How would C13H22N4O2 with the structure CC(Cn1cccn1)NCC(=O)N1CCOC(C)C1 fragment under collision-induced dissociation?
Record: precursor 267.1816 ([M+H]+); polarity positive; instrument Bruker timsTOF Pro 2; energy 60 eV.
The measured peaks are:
strong (>30%): 70.0663 81.0457 84.0816 102.0920 109.0767
medium (5-30%): 69.0459 82.0661 96.0820 114.0923
weak (<5%): 67.0420 72.0815 80.0508 86.0607 86.0975 99.0687 107.0607 138.1027
